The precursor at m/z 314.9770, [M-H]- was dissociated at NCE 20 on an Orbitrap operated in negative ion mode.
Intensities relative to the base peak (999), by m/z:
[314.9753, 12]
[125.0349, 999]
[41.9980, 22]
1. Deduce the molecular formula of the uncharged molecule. C12H10Cl2N2O2S
2. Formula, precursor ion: C12H9Cl2N2O2S-
3. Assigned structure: O=c1cc(CSCc2c(Cl)cccc2Cl)[nH]c(=O)[nH]1
